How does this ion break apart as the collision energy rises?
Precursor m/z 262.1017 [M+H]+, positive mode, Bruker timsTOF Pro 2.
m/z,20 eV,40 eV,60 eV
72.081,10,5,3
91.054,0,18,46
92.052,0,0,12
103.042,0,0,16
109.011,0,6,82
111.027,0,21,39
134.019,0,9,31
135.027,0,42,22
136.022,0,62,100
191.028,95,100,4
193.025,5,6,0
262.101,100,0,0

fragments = 191.028 C9H7N2OS+
formula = C13H15N3OS
name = 5-(5-methylthiophen-2-yl)-3-(pyrrolidine-1-carbonyl)-1H-pyrazole
smiles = C1CCCN1C(=O)c1cc(-c2ccc(C)s2)[nH]n1
